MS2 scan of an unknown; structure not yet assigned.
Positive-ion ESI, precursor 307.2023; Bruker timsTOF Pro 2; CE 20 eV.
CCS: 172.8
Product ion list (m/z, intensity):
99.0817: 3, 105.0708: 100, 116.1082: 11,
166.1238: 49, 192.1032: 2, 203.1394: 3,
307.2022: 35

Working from [M+H]+: M = 307.2023 - 1.0073 = 306.1950 Da.
Searched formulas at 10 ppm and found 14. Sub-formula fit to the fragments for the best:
C10H26N8OS 0.0 ppm, 41%
C17H26N2O3 +2.2 ppm, 100%
C11H27N6O2P +5.6 ppm, 40%
C15H23FN6 -5.9 ppm, 88%
C10H23FN8O2 +7.3 ppm, 41%
The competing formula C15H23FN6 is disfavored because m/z 116.1082, explained by C17H26N2O3 as C6H14NO+, is not a subformula ion of it.
Looks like C17H26N2O3 is the answer: fragments fit, +2.2 ppm, RDBE 6.
Fragment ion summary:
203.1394 C9H19N2O3+, loss of C8H8
166.1238 C10H16NO+, loss of C7H11NO2
116.1082 C6H14NO+, loss of C11H13NO2
105.0708 C8H9+, loss of C9H18N2O3
99.0817 C6H11O+, loss of C11H16N2O2
These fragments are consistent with 1-(2-hydroxyethyl)-1-[(4-methylphenyl)methyl]-3-[1-(oxolan-3-yl)ethyl]urea, C17H26N2O3 (Cc1ccc(CN(CCO)C(=O)NC(C)C2CCOC2)cc1).
